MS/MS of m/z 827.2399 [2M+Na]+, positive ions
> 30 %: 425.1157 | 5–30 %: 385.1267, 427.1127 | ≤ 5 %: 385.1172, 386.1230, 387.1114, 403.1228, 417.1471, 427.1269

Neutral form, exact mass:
402.1249
Formula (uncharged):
C20H22N2O5S
Instrument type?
Bruker timsTOF Pro 2
Collision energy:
40 eV
CCS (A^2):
271.1
